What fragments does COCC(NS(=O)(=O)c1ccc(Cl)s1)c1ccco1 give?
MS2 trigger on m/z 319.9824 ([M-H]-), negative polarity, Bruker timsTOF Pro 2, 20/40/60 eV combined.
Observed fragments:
80.981 ... 39 C4HS-, 116.957 ... 45 C4H2ClS-, 180.919 ... 23 C4H2ClO2S2-, 274.948 ... 4 C9H6ClNO3S2-, 284.006 ... 40 C11H10NO4S2-, 319.983 ... 100 C11H11ClNO4S2-
CCS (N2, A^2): 164.2
